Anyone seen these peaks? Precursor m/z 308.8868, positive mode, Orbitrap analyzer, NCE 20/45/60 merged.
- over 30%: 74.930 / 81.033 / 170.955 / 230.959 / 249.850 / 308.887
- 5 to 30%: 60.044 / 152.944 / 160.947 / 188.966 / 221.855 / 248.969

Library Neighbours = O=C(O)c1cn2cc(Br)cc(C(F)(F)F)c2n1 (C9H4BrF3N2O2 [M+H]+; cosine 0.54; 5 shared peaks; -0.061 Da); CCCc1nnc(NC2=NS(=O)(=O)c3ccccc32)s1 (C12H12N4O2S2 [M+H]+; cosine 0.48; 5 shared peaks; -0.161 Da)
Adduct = [M+H]+
Formula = C7H6Br2N2O2
Precursor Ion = C7H7Br2N2O2+
Rdbe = 5
Class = Organic acids and derivatives / Carboxylic acids and derivatives
Np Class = Alkaloids > Histidine alkaloids
Name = 6,7-dibromo-4-hydroxy-1H,2H,3H,4H-pyrrolo[1,2-a]pyrazin-1-one
Smiles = O=C1NCC(O)n2c1cc(Br)c2Br
Main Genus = Agelas
